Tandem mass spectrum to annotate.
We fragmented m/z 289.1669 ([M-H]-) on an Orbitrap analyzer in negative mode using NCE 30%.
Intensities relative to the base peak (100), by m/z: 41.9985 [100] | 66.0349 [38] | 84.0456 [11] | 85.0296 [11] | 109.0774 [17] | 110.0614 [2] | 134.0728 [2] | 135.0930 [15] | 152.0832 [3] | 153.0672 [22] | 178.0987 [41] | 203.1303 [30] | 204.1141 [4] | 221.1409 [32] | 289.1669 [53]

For [M-H]- the neutral molecule weighs 289.1669 + 1.0073 = 290.1742.
A 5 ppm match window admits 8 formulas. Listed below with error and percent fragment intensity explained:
C15H22N4O2 -0.3 ppm, 100%
C12H23FN4O3 -4.3 ppm, 67%
C8H19FN10O +5.0 ppm, 90%
m/z 153.0672 -> C7H9N2O2- (from C15H22N4O2); no match within C8H19FN10O.
Top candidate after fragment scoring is C15H22N4O2 at -0.3 ppm with RDBE 7.
The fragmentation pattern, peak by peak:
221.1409 C11H17N4O-, loss of C4H4O
203.1303 C11H15N4-, loss of C4H6O2
178.0987 C9H12N3O-, loss of C6H9NO
66.0349 C4H4N-, loss of C11H17N3O2
41.9985 CNO-, loss of C14H21N3O; cyanate
The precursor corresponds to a C15H22N4O2 species with structure CC(C)c1cc(C(=O)N2CCN(C(=O)C3CC3)CC2)n[nH]1.
